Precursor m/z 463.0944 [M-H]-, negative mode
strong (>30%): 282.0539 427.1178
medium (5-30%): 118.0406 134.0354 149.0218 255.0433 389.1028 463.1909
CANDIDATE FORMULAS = C22H18Cl2N8 (-3.2 ppm), C15H23ClF6O7 (-4.3 ppm), C10H20ClF6N8O2P (-4.9 ppm), C15H24F3N2O7PS (+4.9 ppm); 202 CHNOPSFCl formulas within 5 ppm
FORMULA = C22H18Cl2N8
PRECURSOR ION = C22H17Cl2N8-
FRAGMENTS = 427.1178 C22H16ClN8-; 118.0406 C6H4N3-
RDBE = 17
CLASS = Pyrimidines and pyrimidine derivatives
GROUPS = nitrile, benzene ring, pyridine, imidazole, pyrimidine, aryl chloride
SMILES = Cc1cnc(-c2cnc(NCCNc3ccc(C#N)cn3)nc2-c2ccc(Cl)cc2Cl)[nH]1
INSTRUMENT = Orbitrap ID-X
COLLISION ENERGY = merged NCE 15/20/60
